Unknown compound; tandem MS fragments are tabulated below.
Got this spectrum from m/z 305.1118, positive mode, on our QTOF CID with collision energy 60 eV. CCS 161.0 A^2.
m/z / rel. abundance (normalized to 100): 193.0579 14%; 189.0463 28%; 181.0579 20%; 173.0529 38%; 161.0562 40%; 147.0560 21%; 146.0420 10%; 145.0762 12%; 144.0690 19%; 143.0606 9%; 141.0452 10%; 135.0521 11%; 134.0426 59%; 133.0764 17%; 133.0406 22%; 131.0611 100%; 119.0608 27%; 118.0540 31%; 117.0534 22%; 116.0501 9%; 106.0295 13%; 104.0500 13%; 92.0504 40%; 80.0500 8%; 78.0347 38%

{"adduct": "[M+H]+", "precursor_ion": "C13H16F3N2O3+", "formula": "C13H15F3N2O3", "rdbe": "6", "smiles": "CCOC(=O)c1cccnc1N1CCOC(C(F)(F)F)C1"}
